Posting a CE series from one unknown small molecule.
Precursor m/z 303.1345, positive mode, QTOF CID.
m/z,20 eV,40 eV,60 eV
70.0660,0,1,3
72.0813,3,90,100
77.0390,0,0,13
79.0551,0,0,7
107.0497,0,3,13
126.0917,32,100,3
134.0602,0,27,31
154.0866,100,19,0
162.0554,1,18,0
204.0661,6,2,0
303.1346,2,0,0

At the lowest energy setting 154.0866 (C8H12NO2+) is the base peak; at the highest, 72.0813 (C4H10N+) is.
1. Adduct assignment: [M+H-CH3OH]+
2. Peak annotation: 162.0554 C9H8NO2+; 154.0866 C8H12NO2+; 134.0602 C8H8NO+; 126.0917 C7H12NO+; 107.0497 C7H7O+; 77.0390 C6H5+; 72.0813 C4H10N+
3. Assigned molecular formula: C17H22N2O5
4. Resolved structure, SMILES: C(CC(=O)N(C)C(C)(C)C(=O)OC)N1C(=O)COc2ccccc21
